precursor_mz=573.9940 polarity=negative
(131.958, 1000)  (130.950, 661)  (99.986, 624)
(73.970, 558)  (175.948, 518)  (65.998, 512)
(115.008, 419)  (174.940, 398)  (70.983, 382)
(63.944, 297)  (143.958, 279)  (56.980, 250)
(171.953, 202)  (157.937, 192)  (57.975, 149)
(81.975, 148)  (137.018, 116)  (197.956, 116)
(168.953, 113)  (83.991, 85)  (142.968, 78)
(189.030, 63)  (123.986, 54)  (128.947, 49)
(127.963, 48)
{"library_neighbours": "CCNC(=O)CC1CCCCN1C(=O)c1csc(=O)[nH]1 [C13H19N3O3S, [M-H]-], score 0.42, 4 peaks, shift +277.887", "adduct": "[M-H]-", "formula": "C17H17N7O8S4", "fragments": "131.958 C3H2NOS2-; 130.950 C3HNOS2-; 99.986 C3H2NOS-", "class": "Lactams / Beta lactams", "name": "cefotetan", "smiles": "COC1(NC(=O)C2SC(=C(C(N)=O)C(=O)O)S2)C(=O)N2C(C(=O)O)=C(CSc3nnnn3C)CSC21", "instrument": "Orbitrap ID-X", "collision_energy": "NCE 60"}
